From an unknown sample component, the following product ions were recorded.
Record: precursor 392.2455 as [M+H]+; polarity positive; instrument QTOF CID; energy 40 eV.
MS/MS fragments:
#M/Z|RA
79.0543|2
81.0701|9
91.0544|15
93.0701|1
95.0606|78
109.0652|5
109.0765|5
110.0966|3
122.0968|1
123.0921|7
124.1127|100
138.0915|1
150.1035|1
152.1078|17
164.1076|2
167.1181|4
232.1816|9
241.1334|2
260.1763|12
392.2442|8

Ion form [M+H]+; neutral M computed as 392.2455 - 1.0073 = 391.2382.
We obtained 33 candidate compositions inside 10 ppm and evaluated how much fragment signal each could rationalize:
C20H30FN5O2 -0.3 ppm, 100%
C21H34N3O2P -1.6 ppm, 100%
C22H34ClN3O -2.1 ppm, 99%
C23H29N5O +2.6 ppm, 100%
C20H33N5OS -6.0 ppm, 100%
Equal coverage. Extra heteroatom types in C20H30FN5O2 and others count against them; C23H29N5O stands (+2.6 ppm, RDBE 12).
Going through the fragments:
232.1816 C14H22N3+, loss of C9H8N2O
124.1127 C8H14N+, loss of C15H16N4O
95.0606 C5H7N2+, loss of C18H23N3O
91.0544 C7H7+, loss of C16H23N5O; benzyl/tropylium
81.0701 C6H9+, loss of C17H21N5O
The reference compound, C(Cc1cnn(C)c1)CN1CC2CCCC2(c2nc(Cc3ccccc3)no2)C1, has the formula C23H29N5O.
